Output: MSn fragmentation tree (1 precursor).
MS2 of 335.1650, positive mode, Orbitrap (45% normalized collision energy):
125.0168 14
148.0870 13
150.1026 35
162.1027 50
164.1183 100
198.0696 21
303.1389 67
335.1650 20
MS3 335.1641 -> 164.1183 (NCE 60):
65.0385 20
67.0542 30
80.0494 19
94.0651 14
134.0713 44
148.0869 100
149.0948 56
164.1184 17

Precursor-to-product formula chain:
C15H23N6OS+ -(C6H9N3OS)-> C9H14N3+
ADDUCT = [M+H]+
FORMULA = C15H22N6OS
SMILES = c1nc(C)c(CC)c(N2CCN(c3nc(COC)ns3)CC2)n1
